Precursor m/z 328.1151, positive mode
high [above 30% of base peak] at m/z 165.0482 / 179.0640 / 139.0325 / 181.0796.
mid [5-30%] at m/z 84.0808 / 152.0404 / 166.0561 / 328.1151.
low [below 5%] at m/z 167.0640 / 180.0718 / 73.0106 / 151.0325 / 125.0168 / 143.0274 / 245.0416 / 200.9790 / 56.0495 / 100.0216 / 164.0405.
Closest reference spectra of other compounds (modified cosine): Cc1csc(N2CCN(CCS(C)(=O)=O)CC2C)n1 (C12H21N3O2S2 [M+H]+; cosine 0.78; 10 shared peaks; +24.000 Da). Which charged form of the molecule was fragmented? [M+H]+. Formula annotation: C14H21N3O2S2. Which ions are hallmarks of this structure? 84.0808 = tetrahydropyridinium (piperidine type). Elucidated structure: Cc1cn2c(S(=O)(=O)N3CCCCC3)c(C(C)C)nc2s1. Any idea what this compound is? 1-{[2-METHYL-6-(PROPAN-2-YL)IMIDAZO[2,1-B][1,3]THIAZOL-5-YL]SULFONYL}PIPERIDINE. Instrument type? Orbitrap ID-X. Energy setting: NCE 60%.
